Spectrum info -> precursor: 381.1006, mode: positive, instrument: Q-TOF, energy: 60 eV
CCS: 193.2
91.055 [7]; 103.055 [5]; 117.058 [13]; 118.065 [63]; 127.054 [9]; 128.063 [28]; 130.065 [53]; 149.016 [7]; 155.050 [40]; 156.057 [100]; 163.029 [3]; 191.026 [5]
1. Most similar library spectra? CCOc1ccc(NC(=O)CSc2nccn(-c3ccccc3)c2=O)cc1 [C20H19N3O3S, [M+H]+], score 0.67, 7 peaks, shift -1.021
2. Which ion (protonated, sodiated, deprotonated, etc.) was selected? [M+H]+
3. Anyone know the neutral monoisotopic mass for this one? 380.0928
4. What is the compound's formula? C21H17ClN2O3
5. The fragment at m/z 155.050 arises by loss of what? C10H11ClN2O2
6. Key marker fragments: 91.055 = benzyl/tropylium
7. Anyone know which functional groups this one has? amide, benzene ring, aryl chloride
8. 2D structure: NC(=O)C1Cc2ccccc2N1C(=O)COc1ccc(Cl)c2ccccc12
